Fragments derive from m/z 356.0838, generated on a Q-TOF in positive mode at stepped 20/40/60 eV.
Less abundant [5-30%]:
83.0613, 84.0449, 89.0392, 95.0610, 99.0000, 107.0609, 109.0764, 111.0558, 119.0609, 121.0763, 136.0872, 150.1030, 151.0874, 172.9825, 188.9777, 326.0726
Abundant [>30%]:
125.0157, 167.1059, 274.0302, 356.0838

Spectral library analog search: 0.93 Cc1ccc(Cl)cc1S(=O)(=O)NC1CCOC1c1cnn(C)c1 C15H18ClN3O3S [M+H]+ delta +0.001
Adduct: [M+H]+
Candidate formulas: C15H18ClN3O3S (+2.2 ppm), C9H19F2NO9S (+4.7 ppm), C24H9N3O (+5.5 ppm), C19H9F4N3 (+9.2 ppm); 118 CHNOPSFCl formulas within 10 ppm
Anyone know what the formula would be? C15H18ClN3O3S
Any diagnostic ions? 125.0157 = chlorobenzyl
Can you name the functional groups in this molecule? sulfonamide; benzene ring; pyrazole; aryl chloride
Structure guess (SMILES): Cc1cc(Cl)ccc1S(=O)(=O)NC1CCOC1c1cnn(C)c1
Name: 4-chloro-2-methyl-N-[(2R,3S)-2-(1-methyl-1H-pyrazol-4-yl)oxolan-3-yl]benzene-1-sulfonamide
